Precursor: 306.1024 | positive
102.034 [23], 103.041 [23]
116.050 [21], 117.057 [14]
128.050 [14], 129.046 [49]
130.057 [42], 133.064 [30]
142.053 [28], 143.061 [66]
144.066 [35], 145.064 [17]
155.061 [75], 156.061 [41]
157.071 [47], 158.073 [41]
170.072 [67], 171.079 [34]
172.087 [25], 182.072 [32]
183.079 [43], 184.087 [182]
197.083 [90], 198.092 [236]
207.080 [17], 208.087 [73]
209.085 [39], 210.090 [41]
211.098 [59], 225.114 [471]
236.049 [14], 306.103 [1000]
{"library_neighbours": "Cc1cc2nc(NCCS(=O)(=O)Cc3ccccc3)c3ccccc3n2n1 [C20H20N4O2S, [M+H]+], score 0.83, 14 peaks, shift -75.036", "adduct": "[M+H]+", "neutral_mass": "305.0946", "formula": "C13H15N5O2S", "groups": "sulfonamide, benzene ring, pyrazole, pyrimidine", "smiles": "Cc1cc2nc(NCCS(N)(=O)=O)c3ccccc3n2n1", "name": "2-({2-methylpyrazolo[1,5-a]quinazolin-5-yl}amino)ethane-1-sulfonamide", "instrument": "Bruker timsTOF Pro 2", "collision_energy": "20/40/60 eV combined", "ccs": "169.1"}
